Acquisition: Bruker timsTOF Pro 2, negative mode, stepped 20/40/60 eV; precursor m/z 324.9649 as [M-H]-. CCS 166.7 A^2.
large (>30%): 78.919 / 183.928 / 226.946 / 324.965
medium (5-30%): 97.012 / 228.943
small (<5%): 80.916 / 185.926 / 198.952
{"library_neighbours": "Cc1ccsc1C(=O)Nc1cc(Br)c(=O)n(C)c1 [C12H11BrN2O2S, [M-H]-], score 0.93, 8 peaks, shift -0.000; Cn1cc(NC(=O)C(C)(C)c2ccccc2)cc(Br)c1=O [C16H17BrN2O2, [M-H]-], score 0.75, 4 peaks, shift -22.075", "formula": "C12H11BrN2O2S", "fragments": "226.946 C7H4BrN2O2-; 183.928 C5HBrN2O-; 97.012 C5H5S-; 78.919 Br-", "diagnostic_ions": "78.919 = bromide", "smiles": "c1cc(C(=O)Nc2cc(Br)c(=O)n(C)c2)sc1C", "name": "N-(5-bromo-1-methyl-6-oxo-1,6-dihydropyridin-3-yl)-5-methylthiophene-2-carboxamide"}
